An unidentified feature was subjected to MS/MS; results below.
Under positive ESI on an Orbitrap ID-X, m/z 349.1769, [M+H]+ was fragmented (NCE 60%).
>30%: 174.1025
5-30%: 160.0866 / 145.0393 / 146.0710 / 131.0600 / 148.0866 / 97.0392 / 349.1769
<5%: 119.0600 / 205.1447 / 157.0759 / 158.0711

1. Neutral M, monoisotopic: 348.1699
2. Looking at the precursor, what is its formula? C19H21N6O+
3. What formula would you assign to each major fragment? 205.1447 C11H17N4+; 174.1025 C10H12N3+; 160.0866 C9H10N3+; 148.0866 C8H10N3+; 146.0710 C8H8N3+; 145.0393 C8H5N2O+; 131.0600 C8H7N2+; 119.0600 C7H7N2+
4. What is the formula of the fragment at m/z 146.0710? C8H8N3+
5. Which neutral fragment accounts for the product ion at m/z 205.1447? C8H4N2O
6. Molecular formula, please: C19H20N6O
7. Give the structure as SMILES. CN(C(=O)c1n[nH]c2ccccc12)C1CN(c2cc3c(nn2)CCC3)C1
8. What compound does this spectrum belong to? N-(1-{5H,6H,7H-cyclopenta[c]pyridazin-3-yl}azetidin-3-yl)-N-methyl-1H-indazole-3-carboxamide
